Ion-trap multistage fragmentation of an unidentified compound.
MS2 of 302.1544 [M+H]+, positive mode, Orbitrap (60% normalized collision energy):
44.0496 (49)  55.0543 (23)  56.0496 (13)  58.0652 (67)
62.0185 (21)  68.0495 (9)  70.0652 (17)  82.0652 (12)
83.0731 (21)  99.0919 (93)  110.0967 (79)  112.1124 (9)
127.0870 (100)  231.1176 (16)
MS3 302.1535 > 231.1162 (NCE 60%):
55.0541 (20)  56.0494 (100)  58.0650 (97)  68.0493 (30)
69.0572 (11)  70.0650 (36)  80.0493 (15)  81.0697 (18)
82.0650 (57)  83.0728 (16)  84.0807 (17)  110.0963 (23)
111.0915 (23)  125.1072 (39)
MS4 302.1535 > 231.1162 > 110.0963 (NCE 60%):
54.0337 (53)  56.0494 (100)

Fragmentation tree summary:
C13H24N3O3S+ -(C3H5NO)-> C10H19N2O2S+ -(C3H7NO2S)-> C7H12N+
Formula	C13H23N3O3S
Smiles	CN1CCC(N2CCC(NS(=O)(=O)C3CC3)CC2)C1=O
